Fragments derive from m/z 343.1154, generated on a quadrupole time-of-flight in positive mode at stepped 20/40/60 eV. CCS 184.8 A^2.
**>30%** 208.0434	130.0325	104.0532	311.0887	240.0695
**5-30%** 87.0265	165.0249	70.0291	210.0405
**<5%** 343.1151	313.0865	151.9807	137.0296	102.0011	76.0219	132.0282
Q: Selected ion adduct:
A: [M+H]+
Q: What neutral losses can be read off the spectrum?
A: CH4O (methanol) to 311.0887
Q: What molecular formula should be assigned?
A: C15H22N2O3S2
Q: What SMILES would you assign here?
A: COC(=O)c1cc(C(C)(C)C)sc1NC(=O)N1CCSCC1
